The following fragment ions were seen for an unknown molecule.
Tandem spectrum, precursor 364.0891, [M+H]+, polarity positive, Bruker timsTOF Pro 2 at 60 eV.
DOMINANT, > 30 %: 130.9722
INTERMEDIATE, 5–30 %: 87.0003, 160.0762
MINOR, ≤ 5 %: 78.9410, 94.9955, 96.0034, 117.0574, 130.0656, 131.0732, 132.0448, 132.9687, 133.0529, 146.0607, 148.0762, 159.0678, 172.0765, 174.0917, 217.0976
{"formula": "C17H18ClN3O2S", "groups": "urea; pyridine; piperidine; thiophene; aryl chloride", "smiles": "O=C(NCc1ccc(Cl)s1)N1CC2CC(C1)c1cccc(=O)n1C2"}
